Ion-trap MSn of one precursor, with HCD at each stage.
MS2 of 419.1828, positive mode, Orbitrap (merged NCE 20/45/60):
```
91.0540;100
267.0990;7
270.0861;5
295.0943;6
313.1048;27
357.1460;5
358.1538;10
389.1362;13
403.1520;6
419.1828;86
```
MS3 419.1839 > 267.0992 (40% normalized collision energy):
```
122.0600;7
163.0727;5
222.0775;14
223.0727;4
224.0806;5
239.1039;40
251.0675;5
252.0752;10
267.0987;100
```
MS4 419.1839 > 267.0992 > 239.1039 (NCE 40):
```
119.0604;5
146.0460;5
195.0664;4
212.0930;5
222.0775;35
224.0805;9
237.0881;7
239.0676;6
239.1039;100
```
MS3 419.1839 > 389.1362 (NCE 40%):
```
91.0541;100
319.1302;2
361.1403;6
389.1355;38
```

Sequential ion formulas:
C22H23N6O3+ -(C9H12O2)-> C13H11N6O+ -(CO)-> C12H11N6+
C22H23N6O3+ -(C2H6)-> C20H17N6O3+
So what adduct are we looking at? [M+H]+
Formula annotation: C22H22N6O3
Any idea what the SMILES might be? COc1cc(Nc2nc(NCc3ccccc3)c3nccnc3n2)cc(OC)c1OC
